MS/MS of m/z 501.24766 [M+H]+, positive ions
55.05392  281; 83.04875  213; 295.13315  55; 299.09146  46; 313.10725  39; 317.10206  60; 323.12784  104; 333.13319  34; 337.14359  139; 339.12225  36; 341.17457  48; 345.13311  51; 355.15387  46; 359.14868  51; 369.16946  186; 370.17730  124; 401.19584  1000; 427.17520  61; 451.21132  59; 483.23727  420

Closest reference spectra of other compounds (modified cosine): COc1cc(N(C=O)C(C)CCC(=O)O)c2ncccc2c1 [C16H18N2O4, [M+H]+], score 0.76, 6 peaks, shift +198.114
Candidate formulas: C28H36O8 (-1.3 ppm), C31H39Cl2F (-1.8 ppm), C21H36N6O6S (-2.6 ppm), C26H36ClF3N2O2 (-2.7 ppm); 118 CHNOPSFCl formulas within 5 ppm
Elemental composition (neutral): C28H36O8
Note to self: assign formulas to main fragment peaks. 483.23727 C28H35O7+; 401.19584 C23H29O6+; 55.05392 C4H7+
Chemical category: Phenylpropanoids and polyketides > Tannins
Predicted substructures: ester, alcohol, methoxy, benzene ring
Structure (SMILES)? CC=C(C)C(=O)Oc1c(OC)c(OC)cc2c1-c1c(cc(OC)c(OC)c1OC)CC(C)(O)C(C)C2
Family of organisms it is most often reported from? Schisandraceae
Instrument: Orbitrap ID-X
Collision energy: merged NCE 15/20/60
